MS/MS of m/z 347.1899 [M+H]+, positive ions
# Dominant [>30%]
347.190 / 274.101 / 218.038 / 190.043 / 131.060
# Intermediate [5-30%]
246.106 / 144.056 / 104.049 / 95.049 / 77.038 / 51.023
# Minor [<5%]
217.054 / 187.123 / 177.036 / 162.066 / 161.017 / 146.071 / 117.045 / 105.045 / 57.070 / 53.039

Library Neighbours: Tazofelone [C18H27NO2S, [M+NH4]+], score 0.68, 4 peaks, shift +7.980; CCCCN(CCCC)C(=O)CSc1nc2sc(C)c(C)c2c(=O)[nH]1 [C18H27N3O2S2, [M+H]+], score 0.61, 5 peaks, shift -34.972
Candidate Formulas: C18H26N4OS (-0.3 ppm), C14H29ClF2N2O3 (-2.5 ppm), C15H24F2N4O3 (+2.8 ppm), C13H26F4N4S (+3.4 ppm); 19 CHNOPSFCl formulas within 5 ppm
Formula: C18H26N4OS
Smiles: CCCCNc1nc(SCC(=O)NC(C)CC)nc2ccccc12
Instrument: Orbitrap ID-X, MSn scans merged into one pseudo-MS2
Collision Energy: stepped or merged NCE 20/30/40/60
